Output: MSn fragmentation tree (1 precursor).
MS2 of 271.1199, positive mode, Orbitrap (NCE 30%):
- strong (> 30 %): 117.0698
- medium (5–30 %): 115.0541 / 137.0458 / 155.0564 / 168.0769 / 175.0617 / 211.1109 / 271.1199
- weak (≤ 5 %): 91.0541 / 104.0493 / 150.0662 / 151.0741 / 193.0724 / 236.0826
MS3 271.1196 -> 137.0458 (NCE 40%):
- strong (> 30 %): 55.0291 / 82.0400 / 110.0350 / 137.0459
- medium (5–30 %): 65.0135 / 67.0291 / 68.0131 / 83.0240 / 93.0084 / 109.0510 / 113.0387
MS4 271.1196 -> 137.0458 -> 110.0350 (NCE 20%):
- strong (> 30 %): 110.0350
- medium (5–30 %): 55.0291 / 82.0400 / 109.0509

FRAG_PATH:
C14H15N4O2+ -(C9H10O)-> C5H5N4O+ -(CHN)-> C4H4N3O+
{"adduct": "[M+H]+", "formula": "C14H14N4O2", "smiles": "c1(C2(Nc3ncc(C(=O)NO)cn3)CC2)ccccc1"}
